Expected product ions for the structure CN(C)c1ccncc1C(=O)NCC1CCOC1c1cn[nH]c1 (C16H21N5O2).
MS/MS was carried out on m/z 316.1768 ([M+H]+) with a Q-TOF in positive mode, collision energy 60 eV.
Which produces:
78.0339	317	C5H4N+
79.0412	210	C5H5N+
80.0495	162	C5H6N+
81.0452	71	C4H5N2+
84.0810	114	C5H10N+
92.0497	252	C6H6N+
93.0444	108	C5H5N2+
93.0566	155	C6H7N+
94.0653	559	C6H8N+
104.0494	65	C7H6N+
105.0448	78	C6H5N2+
106.0524	210	C6H6N2+
107.0605	437	C6H7N2+
119.0608	166	C7H7N2+
121.0764	999	C7H9N2+
123.0919	112	C7H11N2+
133.0760	61	C8H9N2+
135.0562	69	C7H7N2O+
139.0875	57	C7H11N2O+
149.0711	865	C8H9N2O+
Ion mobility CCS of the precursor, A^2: 173.6
